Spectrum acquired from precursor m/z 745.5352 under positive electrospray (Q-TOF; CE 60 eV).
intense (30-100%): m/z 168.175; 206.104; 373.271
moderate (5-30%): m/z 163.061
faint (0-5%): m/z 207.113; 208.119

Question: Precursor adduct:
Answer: [2M+H]+
Question: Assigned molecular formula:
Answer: C20H32N6O
Question: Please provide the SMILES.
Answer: c1(NC(=O)N2CC3(CCCCC3)C2C(C)C)cnc(N2CCNCC2)nc1
